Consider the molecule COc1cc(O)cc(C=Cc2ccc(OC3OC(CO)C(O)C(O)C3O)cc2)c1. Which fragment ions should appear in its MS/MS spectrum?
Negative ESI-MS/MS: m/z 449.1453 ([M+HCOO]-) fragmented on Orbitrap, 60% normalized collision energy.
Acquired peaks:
mz[44.9981] = 47 [CHO2-] / mz[197.0604] = 10 [C13H9O2-] / mz[198.0683] = 5 [C13H10O2-] / mz[225.0550] = 99 [C14H9O3-] / mz[226.0629] = 24 [C14H10O3-] / mz[239.0705] = 11 [C15H11O3-] / mz[240.0784] = 11 [C15H12O3-] / mz[241.0862] = 100 [C15H13O3-]
